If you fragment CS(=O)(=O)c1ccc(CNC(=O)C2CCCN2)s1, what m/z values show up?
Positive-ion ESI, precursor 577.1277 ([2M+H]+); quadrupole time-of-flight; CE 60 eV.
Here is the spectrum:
#MZ  I(rel)
70.066  999
113.006  410
127.086  42
174.988  958
244.047  190
289.067  288
